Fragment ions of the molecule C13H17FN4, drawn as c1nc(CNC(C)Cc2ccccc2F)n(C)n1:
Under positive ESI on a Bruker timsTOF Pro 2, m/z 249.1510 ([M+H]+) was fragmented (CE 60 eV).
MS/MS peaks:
mz = 83.030 84.056 89.039 109.045
RA = 182 149 20 999
CCS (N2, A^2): 153.6
